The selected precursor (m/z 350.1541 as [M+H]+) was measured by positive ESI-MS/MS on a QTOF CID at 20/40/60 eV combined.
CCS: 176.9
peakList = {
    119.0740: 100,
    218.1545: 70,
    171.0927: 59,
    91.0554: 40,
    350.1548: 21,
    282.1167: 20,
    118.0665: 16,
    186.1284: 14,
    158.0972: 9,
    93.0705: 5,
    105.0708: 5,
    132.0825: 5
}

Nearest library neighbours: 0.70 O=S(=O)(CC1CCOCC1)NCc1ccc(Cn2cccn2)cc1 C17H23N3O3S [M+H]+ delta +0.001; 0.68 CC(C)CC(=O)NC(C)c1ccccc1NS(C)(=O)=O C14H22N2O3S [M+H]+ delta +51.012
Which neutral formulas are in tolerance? C9H25ClFN7O2S (+1.5 ppm), C17H23N3O3S (+2.3 ppm), C18H24NO4P (+7.2 ppm), C12H21F2N7OS (-8.1 ppm); 60 CHNOPSFCl formulas within 10 ppm
Assigned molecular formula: C17H23N3O3S
Determine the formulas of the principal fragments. 282.1167 C14H20NO3S+, 171.0927 C11H11N2+, 119.0740 C8H9N+, 118.0665 C8H8N+, 105.0708 C8H9+, 93.0705 C7H9+, 91.0554 C7H7+
Assign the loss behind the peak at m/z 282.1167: C3H4N2
Structure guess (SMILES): COCC1(S(=O)(=O)NCc2ccc(Cn3cccn3)cc2)CCC1
Any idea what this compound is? 1-(methoxymethyl)-N-({4-[(1H-pyrazol-1-yl)methyl]phenyl}methyl)cyclobutane-1-sulfonamide
